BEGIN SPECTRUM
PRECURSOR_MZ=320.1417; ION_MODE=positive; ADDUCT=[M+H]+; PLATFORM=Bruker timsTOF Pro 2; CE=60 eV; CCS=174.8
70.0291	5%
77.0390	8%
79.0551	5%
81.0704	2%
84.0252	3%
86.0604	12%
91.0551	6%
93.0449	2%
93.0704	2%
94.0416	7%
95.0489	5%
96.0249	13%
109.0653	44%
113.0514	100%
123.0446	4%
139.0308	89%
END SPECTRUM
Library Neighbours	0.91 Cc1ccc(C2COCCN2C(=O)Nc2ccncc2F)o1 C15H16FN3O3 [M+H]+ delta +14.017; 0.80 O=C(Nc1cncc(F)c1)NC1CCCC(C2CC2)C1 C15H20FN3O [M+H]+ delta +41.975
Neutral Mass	319.1332
Formula	C16H18FN3O3
Fragments	139.0308 C6H4FN2O+; 113.0514 C5H6FN2+; 109.0653 C7H9O+
Smiles	C(C)c1ccc(C2COCCN2C(=O)Nc2ccncc2F)o1
